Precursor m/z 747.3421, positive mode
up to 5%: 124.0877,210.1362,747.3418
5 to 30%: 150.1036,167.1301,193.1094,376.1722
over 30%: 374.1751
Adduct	[2M+H]+
Neutral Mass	373.1669
Formula	C19H24ClN5O
Fragments	374.1751 C19H25ClN5O+; 167.1301 C8H15N4+; 124.0877 C6H10N3+
Groups	urea; benzene ring; aryl chloride
Smiles	CC(NC(=O)NC1CCCc2ccc(Cl)cc21)c1nnc2n1CCCC2
Instrument	Bruker timsTOF Pro 2
Collision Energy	stepped 20/40/60 eV
Ccs	259.7
